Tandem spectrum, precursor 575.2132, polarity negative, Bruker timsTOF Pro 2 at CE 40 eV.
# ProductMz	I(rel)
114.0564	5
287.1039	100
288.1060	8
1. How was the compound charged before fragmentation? [2M-H]-
2. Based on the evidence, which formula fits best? C15H16N2O4
3. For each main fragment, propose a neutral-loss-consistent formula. 287.1039 C15H15N2O4-, 114.0564 C5H8NO2-
4. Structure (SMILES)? OC(=O)C1CC(NC(=O)CN2Cc3ccccc3C2=O)C1
